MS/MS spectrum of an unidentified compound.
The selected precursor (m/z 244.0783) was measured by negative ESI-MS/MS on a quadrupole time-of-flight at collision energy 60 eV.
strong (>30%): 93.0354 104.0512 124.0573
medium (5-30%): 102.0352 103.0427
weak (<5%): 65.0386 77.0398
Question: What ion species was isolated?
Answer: [M-H]-
Question: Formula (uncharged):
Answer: C14H12FNO2
Question: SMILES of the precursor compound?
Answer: Cc1ccc(NC(=O)c2ccccc2O)cc1F
